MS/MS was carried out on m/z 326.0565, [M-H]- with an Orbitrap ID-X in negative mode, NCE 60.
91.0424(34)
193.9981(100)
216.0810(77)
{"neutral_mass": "327.0638", "candidate_formulas": "C16H13ClF3NO (0.0 ppm), C10H19FN3O2PS2 (-0.8 ppm), C7H16ClF2N3O7 (-2.2 ppm), C12H9N9OS (-4.0 ppm); 40 CHNOPSFCl formulas within 5 ppm", "formula": "C16H13ClF3NO", "fragments": "193.9981 C7H4ClF3N-; 91.0424 C6H5N-", "smiles": "O=C(CCc1ccccc1)Nc1cc(C(F)(F)F)ccc1Cl"}
